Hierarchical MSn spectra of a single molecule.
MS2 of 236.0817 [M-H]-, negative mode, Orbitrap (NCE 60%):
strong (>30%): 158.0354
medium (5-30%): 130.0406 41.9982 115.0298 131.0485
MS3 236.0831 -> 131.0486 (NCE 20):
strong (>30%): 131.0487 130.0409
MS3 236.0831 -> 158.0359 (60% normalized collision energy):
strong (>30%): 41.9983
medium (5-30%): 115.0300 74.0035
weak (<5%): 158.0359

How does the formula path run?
C14H10N3O- -(C7H5O)-> C7H5N3-
C14H10N3O- -(C6H6)-> C8H4N3O-
Q: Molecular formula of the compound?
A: C14H11N3O
Q: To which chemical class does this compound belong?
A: Organoheterocyclic compounds / Pyrrolopyridines
Q: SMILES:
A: O=C(Nc1cc2cc[nH]c2cn1)c1ccccc1
Q: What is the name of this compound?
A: OAC1
